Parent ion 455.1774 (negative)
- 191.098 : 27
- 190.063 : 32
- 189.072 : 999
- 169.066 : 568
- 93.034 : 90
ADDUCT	[M+HCOO]-
FORMULA	C24H24F2N2O2
FRAGMENTS	189.072 C12H10FO-; 169.066 C12H9O-; 93.034 C6H5O-
SMILES	O=C(CCc1ccc(-c2ccccc2F)o1)NCC1CCN(c2ccc(F)cc2)C1
NAME	3-[5-(2-fluorophenyl)furan-2-yl]-N-{[1-(4-fluorophenyl)pyrrolidin-3-yl]methyl}propanamide
INSTRUMENT	Bruker timsTOF Pro 2
COLLISION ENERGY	40 eV
CCS	204.6
